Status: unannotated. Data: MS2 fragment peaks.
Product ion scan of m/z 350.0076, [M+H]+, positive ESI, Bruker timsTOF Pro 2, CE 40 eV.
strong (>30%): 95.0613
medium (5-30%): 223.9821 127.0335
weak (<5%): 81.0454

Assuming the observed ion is [M+H]+, M is 350.0076 - 1.0073 = 349.0003 Da.
Elemental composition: C13H12BrN5S, +1.8 ppm, RDBE 10.
Fragments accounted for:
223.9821 C8H7BrN3+, loss of C5H6N2S
127.0335 C5H7N2S+, loss of C8H6BrN3
95.0613 C5H7N2+, loss of C8H6BrN3S
Bond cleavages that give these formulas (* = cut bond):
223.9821 *c1nnc(-c2ccccc2Br)[nH]1
127.0335 *SCc1nccn1C
95.0613 *Cc1nccn1C
Identified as 3-(2-bromophenyl)-5-{[(1-methyl-1H-imidazol-2-yl)methyl]sulfanyl}-4H-1,2,4-triazole (C13H12BrN5S); SMILES: Cn1ccnc1CSc1nnc(-c2ccccc2Br)[nH]1
